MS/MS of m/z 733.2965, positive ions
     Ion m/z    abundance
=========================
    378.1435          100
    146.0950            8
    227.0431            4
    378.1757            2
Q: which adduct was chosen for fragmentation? [2M+Na]+. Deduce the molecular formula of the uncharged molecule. C19H21N3O4. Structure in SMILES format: Cc1nc(-c2cccc(C(=O)N3C(C(=O)O)CC4CCCCC43)c2)no1. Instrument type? Bruker timsTOF Pro 2. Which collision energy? 60 eV. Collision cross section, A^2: 270.0.
